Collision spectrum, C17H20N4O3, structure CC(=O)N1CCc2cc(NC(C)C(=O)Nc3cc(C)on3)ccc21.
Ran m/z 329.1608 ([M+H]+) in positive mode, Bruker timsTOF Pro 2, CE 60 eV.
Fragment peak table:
strong (>30%): 134.0843 133.0766 119.0735
medium (5-30%): 203.1188 161.1079 160.1000 159.0927 144.0815 132.0693 118.0658 116.0500 106.0657
weak (<5%): 176.0956 132.0812 117.0582 91.0551
